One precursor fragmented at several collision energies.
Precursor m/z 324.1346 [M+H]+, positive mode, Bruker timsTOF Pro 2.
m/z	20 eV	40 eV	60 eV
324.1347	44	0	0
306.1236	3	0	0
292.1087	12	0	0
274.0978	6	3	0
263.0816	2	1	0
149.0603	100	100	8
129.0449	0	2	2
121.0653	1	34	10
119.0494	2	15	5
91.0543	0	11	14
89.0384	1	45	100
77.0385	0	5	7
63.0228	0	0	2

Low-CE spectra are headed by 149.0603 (C9H9O2+); high-CE spectra are headed by 89.0384 (C7H5+).
- Write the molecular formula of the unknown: C18H17N3O3
- Structure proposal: c12ccccc1nc(CNC(=O)c1cccc(COC)c1)[nH]c2=O
